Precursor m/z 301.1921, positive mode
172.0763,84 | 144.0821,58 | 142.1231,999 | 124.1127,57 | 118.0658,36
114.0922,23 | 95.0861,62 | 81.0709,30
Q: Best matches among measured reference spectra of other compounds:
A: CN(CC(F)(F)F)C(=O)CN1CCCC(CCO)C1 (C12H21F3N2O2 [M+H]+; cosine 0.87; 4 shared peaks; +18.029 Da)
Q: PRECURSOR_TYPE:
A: [M+H]+
Q: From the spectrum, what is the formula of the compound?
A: C18H24N2O2
Q: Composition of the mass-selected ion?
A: C18H25N2O2+
Q: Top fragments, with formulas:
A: 172.0763 C11H10NO+, 144.0821 C10H10N+, 142.1231 C8H16NO+, 124.1127 C8H14N+, 95.0861 C7H11+
Q: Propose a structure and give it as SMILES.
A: Cc1ccc(-c2cc(CN3CCC(CO)CC3C)on2)cc1
Q: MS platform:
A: Bruker timsTOF Pro 2
Q: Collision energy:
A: 40 eV
Q: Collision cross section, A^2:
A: 179.0
